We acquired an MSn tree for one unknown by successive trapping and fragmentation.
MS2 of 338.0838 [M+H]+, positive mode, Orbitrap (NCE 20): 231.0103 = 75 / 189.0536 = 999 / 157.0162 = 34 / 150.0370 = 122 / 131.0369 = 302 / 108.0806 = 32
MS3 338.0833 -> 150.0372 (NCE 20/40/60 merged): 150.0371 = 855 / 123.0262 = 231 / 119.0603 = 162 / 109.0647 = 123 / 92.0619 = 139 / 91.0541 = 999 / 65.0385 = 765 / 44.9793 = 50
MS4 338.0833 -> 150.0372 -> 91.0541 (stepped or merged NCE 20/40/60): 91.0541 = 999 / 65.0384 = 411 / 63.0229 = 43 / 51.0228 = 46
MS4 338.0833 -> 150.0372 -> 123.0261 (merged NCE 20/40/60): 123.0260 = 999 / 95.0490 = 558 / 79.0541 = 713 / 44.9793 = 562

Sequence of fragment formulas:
C14H17ClN5OS+ -(C6H9ClN4O)-> C8H8NS+ -(CHNS)-> C7H7+
C14H17ClN5OS+ -(C6H9ClN4O)-> C8H8NS+ -(CHN)-> C7H7S+
1. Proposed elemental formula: C14H16ClN5OS
2. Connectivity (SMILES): Cc1ccc(NC(=S)NNC(=O)c2c(Cl)c(C)nn2C)cc1
